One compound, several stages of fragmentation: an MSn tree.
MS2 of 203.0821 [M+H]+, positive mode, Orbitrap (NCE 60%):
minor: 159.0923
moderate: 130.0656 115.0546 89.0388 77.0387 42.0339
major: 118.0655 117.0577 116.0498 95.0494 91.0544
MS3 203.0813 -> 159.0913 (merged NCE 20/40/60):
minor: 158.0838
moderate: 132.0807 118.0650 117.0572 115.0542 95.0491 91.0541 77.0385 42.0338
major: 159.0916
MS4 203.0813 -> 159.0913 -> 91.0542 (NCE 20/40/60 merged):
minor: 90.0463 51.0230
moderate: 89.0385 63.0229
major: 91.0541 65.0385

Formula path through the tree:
C11H11N2O2+ -(CO2)-> C10H11N2+
Top-ranked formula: C11H10N2O2. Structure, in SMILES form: Cn1ncc(C(=O)O)c1-c1ccccc1.
